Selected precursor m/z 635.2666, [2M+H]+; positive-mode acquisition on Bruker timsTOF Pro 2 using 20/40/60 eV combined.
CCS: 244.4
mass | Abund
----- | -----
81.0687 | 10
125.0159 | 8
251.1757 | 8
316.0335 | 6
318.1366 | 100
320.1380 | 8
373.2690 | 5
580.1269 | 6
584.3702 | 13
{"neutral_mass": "317.1295", "formula": "C17H20ClN3O", "precursor_ion": "C34H41Cl2N6O2+", "fragments": "318.1366 C17H21ClN3O+; 125.0159 C7H6Cl+", "rdbe": "9", "name": "4-{3-[(2-chlorophenyl)methyl]azetidine-1-carbonyl}-1,3,5-trimethyl-1H-pyrazole", "smiles": "Cc1nn(C)c(C)c1C(=O)N1CC(Cc2ccccc2Cl)C1"}
